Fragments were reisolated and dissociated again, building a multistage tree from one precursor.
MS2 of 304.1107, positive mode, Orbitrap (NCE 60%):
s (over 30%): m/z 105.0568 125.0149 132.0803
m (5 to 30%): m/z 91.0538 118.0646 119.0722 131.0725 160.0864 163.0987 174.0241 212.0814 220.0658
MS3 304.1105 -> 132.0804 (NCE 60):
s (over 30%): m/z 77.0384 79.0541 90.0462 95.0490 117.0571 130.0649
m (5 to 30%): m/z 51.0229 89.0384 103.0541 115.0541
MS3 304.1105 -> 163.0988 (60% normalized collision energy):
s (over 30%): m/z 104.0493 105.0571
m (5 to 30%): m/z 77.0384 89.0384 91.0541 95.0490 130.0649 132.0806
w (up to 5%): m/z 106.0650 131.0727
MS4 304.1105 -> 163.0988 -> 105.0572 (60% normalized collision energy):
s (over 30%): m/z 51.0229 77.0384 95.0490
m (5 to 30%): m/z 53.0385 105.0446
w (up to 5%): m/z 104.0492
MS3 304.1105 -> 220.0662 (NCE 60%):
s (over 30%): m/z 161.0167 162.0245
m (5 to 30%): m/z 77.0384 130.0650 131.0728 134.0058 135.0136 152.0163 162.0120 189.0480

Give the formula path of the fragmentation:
C15H18N3O2S+ -(C6H8N2O2S)-> C9H10N+
C15H18N3O2S+ -(C5H5N2OS)-> C10H13NO+ -(C3H6O)-> C7H7N+
1. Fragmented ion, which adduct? [M+H]+
2. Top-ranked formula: C15H17N3O2S
3. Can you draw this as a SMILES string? CSc1nccc(Oc2ccc(N3CCOCC3)cc2)n1
